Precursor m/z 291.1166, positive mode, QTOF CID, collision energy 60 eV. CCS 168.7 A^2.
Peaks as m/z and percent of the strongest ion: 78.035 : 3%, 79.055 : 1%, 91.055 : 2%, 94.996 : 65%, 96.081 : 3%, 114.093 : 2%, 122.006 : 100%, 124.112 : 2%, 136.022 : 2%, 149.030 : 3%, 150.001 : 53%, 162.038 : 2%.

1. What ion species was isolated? [M+H]+
2. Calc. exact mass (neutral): 290.1089
3. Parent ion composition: C15H19N2O2S+
4. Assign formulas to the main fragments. 150.001 C7H4NOS+, 122.006 C6H4NS+, 96.081 C6H10N+
5. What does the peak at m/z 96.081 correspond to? C6H10N+
6. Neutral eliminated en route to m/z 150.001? C8H15NO
7. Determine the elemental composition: C15H18N2O2S
8. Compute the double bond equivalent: 8
9. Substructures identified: amide, morpholine, thiophene
10. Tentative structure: CC1CN(C(=O)c2cc3sccc3[nH]2)CC2(CCC2)O1
